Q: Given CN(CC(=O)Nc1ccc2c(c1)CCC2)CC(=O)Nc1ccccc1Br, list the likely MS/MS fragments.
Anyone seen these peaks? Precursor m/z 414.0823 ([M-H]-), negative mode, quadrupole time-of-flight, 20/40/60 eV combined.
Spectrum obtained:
peak 78.919 / 495 (Br-)
peak 90.036 / 24 (C6H4N-)
peak 132.082 / 99 (C9H10N-)
peak 169.961 / 999 (C6H5BrN-)
peak 243.114 / 180 (C14H15N2O2-)
peak 414.082 / 264 (C20H21BrN3O2-)
CCS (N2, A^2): 195.8
